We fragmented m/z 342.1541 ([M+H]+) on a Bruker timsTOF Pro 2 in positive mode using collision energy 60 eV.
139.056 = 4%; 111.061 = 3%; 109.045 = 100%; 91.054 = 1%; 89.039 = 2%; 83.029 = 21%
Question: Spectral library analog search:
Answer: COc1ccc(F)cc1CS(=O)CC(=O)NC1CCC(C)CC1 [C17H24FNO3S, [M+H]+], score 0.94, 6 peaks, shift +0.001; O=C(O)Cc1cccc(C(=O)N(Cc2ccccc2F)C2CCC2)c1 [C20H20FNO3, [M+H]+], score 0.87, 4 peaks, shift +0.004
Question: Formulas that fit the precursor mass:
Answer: C12H19F4N5O2 (-1.9 ppm), C17H24FNO3S (+2.1 ppm), C15H26F3NS2 (+2.8 ppm), C11H23N3O9 (+9.9 ppm); 44 CHNOPSFCl formulas within 10 ppm
Question: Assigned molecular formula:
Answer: C17H24FNO3S
Question: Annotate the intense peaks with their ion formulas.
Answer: 139.056 C8H8FO+; 109.045 C7H6F+; 83.029 C5H4F+
Question: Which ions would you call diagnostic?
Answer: 109.045 = fluorobenzyl
Question: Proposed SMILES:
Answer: COc1ccc(F)cc1CS(=O)CC(=O)NCC1CCCCC1
